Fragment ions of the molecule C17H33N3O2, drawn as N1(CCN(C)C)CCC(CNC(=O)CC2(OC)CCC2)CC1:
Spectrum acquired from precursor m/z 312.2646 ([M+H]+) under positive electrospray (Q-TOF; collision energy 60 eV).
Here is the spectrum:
mass: 67.054 | h: 14 / mass: 70.065 | h: 17 / mass: 72.081 | h: 100 / mass: 77.038 | h: 9 / mass: 79.055 | h: 42 / mass: 81.070 | h: 48 / mass: 82.065 | h: 17 / mass: 85.065 | h: 30 / mass: 94.066 | h: 16 / mass: 95.049 | h: 17 / mass: 95.073 | h: 21 / mass: 96.081 | h: 24 / mass: 98.097 | h: 15 / mass: 124.076 | h: 13 / mass: 124.113 | h: 66 / mass: 167.118 | h: 90
CCS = 177.2
